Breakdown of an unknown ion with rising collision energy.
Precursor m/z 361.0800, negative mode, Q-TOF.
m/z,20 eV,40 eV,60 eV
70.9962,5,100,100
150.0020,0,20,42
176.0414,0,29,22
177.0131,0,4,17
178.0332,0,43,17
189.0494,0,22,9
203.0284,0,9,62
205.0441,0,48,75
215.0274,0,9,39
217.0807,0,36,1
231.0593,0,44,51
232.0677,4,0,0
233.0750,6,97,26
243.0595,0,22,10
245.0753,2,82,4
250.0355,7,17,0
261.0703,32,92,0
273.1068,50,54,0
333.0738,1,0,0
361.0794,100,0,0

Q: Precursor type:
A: [M-H]-
Q: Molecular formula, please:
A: C16H18N4O2S2
Q: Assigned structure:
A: C=CCNC(=O)c1c(NC(=O)c2snnc2C)sc2c1CCCC2
